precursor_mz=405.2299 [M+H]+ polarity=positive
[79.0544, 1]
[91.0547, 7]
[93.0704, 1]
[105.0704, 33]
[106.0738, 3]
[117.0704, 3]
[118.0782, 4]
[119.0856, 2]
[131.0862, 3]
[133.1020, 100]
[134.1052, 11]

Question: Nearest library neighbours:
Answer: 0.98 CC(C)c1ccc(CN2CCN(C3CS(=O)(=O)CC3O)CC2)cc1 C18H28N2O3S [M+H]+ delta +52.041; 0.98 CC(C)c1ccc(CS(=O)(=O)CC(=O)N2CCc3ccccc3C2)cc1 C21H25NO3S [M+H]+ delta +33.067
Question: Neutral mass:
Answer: 404.2212
Question: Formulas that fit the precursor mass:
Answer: C16H30ClFN8O (+2.7 ppm), C24H28N4O2 (+3.5 ppm), C11H33ClN10O2S (+7.2 ppm); 78 CHNOPSFCl formulas within 10 ppm
Question: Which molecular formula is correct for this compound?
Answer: C24H28N4O2
Question: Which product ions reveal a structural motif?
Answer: 91.0547 = benzyl/tropylium
Question: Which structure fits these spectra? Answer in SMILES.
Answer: CC(C)c1ccc(Cn2nccc2NC(=O)C(=O)NC(C)(C)c2ccccc2)cc1
Question: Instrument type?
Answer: Bruker timsTOF Pro 2
Question: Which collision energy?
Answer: 40 eV
Question: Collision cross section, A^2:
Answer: 214.3
